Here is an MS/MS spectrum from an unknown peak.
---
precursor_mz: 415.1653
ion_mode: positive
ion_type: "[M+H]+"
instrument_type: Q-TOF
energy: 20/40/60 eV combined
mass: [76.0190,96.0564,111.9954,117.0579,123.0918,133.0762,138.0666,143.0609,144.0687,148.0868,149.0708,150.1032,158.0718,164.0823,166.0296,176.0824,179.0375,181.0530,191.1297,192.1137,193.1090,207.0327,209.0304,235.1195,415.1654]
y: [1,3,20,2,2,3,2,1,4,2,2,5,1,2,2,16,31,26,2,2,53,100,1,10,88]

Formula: C20H23ClN6O2
Smiles: CCc1nc2ccc(Cl)cn2c1C(=O)N1CCCC(c2n[nH]cc2NC(C)=O)C1
